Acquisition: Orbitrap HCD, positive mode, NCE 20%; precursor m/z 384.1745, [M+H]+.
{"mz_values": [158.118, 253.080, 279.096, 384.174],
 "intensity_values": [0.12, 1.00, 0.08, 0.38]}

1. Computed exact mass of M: 383.1667
2. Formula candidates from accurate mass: C21H22F5N (0.0 ppm), C13H27ClFN7OS (+0.5 ppm), C21H25N3O2S (+1.2 ppm); 38 CHNOPSFCl formulas within 5 ppm
3. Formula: C21H25N3O2S
4. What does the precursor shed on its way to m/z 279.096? C4H11NO2
5. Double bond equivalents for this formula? 11
6. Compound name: quetiapine
7. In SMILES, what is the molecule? OCCOCCN1CCN(C2=Nc3ccccc3Sc3ccccc32)CC1
